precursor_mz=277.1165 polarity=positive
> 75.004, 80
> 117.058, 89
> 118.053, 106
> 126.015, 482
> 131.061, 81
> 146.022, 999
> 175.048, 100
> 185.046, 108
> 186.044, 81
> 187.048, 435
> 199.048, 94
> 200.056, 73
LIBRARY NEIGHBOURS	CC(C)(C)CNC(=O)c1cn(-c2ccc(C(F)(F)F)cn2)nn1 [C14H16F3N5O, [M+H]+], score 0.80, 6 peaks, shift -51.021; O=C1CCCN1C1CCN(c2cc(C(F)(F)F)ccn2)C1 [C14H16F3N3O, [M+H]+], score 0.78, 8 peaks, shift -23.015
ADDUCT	[M+H]+
CANDIDATE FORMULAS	C15H17FN2S (-1.5 ppm), C12H15F3N2O2 (+2.4 ppm), C9H16N4O6 (+8.1 ppm); 21 CHNOPSFCl formulas within 10 ppm
FORMULA	C12H15F3N2O2
GROUPS	alcohol, methoxy, pyridine, pyrrolidine, trifluoromethyl
NAME	[(2S,4R)-4-methoxy-1-[4-(trifluoromethyl)pyridin-2-yl]pyrrolidin-2-yl]methanol
SMILES	c1(N2CC(OC)CC2CO)cc(C(F)(F)F)ccn1
INSTRUMENT	Bruker timsTOF Pro 2
COLLISION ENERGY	60 eV
CCS	156.4
